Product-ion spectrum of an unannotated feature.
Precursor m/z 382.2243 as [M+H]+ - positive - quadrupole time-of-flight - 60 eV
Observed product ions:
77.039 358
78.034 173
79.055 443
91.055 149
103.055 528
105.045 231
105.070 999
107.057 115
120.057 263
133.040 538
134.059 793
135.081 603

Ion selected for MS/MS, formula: C21H28N5O2+
Determine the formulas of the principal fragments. 135.081 C9H11O+, 105.070 C8H9+, 103.055 C8H7+
Which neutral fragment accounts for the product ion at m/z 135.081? C12H17N5O
Telltale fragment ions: 91.055 = benzyl/tropylium; 77.039 = phenyl
Which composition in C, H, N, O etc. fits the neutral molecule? C21H27N5O2
Q: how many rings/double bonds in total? 11
Enter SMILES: COc1ccc(CCN(CC(C)(C)C)C(=O)c2cnc3c(c2)nnn3C)cc1
